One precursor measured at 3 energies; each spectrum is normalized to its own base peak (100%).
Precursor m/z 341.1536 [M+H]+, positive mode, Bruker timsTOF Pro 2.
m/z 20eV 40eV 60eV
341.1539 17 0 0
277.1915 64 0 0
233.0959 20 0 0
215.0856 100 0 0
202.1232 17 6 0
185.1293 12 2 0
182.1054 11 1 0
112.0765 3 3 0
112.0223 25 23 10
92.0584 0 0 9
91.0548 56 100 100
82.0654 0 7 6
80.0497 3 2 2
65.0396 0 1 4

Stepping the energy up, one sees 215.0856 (C9H15N2O2S+) lose its lead to 91.0548 (C7H7+).
{"formula": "C16H24N2O4S", "smiles": "O=C(NCCCO)C1CCN(S(=O)(=O)Cc2ccccc2)CC1"}
